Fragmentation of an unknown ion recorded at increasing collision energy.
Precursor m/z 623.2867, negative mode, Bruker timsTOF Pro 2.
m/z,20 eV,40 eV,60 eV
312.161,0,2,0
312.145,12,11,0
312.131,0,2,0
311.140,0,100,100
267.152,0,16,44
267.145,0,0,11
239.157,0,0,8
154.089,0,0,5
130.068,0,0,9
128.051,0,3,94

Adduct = [2M-H]-
Fragments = 311.140 C18H19N2O3-; 267.152 C17H19N2O-; 128.051 C9H6N-
Formula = C18H20N2O3
Smiles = O=C(O)CCC1CCCCN1C(=O)c1nccc2ccccc12
